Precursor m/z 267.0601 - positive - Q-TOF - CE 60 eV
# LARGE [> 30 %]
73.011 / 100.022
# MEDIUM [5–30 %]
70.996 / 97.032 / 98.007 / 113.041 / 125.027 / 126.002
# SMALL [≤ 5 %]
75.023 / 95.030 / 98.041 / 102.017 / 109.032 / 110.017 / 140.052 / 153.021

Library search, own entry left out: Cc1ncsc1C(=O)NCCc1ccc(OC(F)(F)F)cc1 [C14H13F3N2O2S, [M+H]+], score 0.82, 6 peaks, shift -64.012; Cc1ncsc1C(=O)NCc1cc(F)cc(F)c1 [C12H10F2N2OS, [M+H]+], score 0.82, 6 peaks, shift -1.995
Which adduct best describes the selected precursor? [M+H]+
Formulas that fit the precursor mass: C12H8F6 (-0.7 ppm), C12H11FN2O2S (+1.1 ppm), C11H10N2O6 (-4.0 ppm), C13H12FO3P (+7.6 ppm); 36 CHNOPSFCl formulas within 10 ppm
What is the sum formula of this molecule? C12H11FN2O2S
Fragment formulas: 125.027 C6H4FNO+; 113.041 C6H6FO+; 100.022 C4H6NS+; 98.041 C5H5FN+; 75.023 C6H3+
Hydrogen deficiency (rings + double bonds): 8
Candidate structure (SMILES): c1c(NC(=O)c2scnc2C)ccc(F)c1OC
